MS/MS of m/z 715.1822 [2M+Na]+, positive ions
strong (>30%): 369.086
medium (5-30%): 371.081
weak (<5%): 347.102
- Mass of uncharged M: 346.0963
- Give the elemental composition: C15H17F3N2O2S
- MS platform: Bruker timsTOF Pro 2
- Collision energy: 20 eV
- Collision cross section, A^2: 242.1
